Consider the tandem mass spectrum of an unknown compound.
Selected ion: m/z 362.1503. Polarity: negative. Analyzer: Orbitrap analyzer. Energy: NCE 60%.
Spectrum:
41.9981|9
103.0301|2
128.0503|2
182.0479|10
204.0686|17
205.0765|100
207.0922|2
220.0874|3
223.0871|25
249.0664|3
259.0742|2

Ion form [M-H]-; neutral M computed as 362.1503 + 1.0073 = 363.1576.
The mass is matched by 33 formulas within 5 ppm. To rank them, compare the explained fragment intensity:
C21H21N3O3 -2.0 ppm, 100%
C14H18FN9O2 +2.3 ppm, 100%
C14H21N9OS -3.9 ppm, 99%
C15H22N7O2P +0.9 ppm, 98%
Parsimony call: C21H21N3O3 (-2.0 ppm, RDBE 13) beats C14H18FN9O2, which covers the fragments equally but needs more heteroatom kinds.
Peak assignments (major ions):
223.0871 C14H11N2O-, loss of C7H9NO2
205.0765 C14H9N2-, loss of C7H11NO3
204.0686 C14H8N2-, loss of C7H12NO3
182.0479 C11H6N2O-, loss of C10H14NO2
41.9981 CNO-, loss of C20H20N2O2; cyanate
Observed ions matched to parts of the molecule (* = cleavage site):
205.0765 *c1cc(-c2ccccn2)nc2ccccc12
204.0686 *c1cc(-c2ccccn2)nc2ccccc12
Predicted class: Amino acids, peptides, and analogues
The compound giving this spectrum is (S)-4-methyl-2-(2-(pyridin-2-yl)quinoline-4-carboxamido)pentanoic acid, C21H21N3O3, SMILES CC(C)CC(NC(=O)c1cc(-c2ccccn2)nc2ccccc12)C(=O)O.
